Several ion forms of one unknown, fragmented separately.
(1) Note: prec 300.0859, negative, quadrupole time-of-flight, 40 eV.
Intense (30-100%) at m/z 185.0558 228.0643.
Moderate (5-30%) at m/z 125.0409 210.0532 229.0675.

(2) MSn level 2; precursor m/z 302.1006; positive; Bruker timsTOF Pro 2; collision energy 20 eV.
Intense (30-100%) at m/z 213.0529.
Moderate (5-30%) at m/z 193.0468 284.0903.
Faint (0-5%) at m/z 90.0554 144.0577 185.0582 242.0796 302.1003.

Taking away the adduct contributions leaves 301.0932 from 300.0859 as [M-H]-; 301.0933 from 302.1006 as [M+H]+.
- Which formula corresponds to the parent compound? C14H14F3NO3
- Top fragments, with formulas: from the [M+H]+ precursor, 284.0903 C14H13F3NO2+, 242.0796 C12H11F3NO+, 213.0529 C11H8F3O+, 90.0554 C3H8NO2+
- Structure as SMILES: O=C(O)CCNC(=O)C1CC1c1cccc(C(F)(F)F)c1
